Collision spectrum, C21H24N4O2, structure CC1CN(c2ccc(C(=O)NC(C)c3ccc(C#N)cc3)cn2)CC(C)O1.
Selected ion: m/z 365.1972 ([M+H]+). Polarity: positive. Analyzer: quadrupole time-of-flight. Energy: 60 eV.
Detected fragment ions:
78.034: 36 (C5H4N+); 103.054: 30 (C8H7+); 118.059: 27; 121.040: 100 (C6H5N2O+);
130.065: 66 (C9H8N+); 133.077: 67 (C8H9N2+); 134.084: 38 (C8H10N2+); 135.092: 53 (C8H11N2+);
138.067: 29; 150.067: 28 (C7H8N3O+); 162.067: 66 (C8H8N3O+); 178.098: 56 (C9H12N3O+)
